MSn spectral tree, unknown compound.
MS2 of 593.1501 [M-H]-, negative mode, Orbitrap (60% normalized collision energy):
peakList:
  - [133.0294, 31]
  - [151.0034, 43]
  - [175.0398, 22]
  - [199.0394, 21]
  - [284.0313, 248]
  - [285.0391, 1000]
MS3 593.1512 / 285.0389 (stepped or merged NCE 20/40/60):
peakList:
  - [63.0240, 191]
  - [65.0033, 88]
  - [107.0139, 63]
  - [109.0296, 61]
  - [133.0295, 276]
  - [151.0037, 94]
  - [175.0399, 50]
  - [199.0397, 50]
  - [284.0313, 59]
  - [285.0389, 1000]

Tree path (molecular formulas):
C27H29O15-, minus C12H20O9 gives C15H9O6-
1. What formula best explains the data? C27H30O15
2. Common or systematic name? Luteolin 7-rutinoside
3. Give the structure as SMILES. CC1OC(OCC2OC(Oc3cc(O)c4c(=O)cc(-c5ccc(O)c(O)c5)oc4c3)C(O)C(O)C2O)C(O)C(O)C1O
4. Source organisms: Mentha x piperita, Cynara cardunculus and 8 more
